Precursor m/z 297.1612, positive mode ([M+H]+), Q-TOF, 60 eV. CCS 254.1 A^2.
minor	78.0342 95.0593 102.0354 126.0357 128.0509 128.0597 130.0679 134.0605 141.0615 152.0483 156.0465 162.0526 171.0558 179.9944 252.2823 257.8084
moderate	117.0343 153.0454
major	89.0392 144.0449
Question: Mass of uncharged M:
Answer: 296.1525
Question: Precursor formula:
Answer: C18H21N2O2+
Question: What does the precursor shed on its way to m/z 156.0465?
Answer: C8H15NO
Question: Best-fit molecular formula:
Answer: C18H20N2O2
Question: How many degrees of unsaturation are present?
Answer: 10
Question: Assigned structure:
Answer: O=C(c1cc2ccccc2c(=O)[nH]1)N(CC1CC1)CC1CC1
